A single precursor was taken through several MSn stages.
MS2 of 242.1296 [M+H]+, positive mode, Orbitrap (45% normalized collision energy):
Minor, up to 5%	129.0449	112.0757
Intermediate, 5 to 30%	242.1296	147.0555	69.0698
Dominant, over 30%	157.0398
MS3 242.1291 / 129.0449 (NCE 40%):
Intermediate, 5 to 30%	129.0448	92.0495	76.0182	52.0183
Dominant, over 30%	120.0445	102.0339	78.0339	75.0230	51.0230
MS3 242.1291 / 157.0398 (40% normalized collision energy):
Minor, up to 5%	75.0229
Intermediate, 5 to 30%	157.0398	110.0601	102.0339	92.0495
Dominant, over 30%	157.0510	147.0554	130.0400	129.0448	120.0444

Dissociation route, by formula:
C14H16N3O+, minus C6H11NO gives C8H5N2+
C14H16N3O+, minus C5H11N gives C9H5N2O+
What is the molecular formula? C14H15N3O. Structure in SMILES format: O=C(c1ccc2nccnc2c1)N1CCCCC1. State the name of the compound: Ampalex.
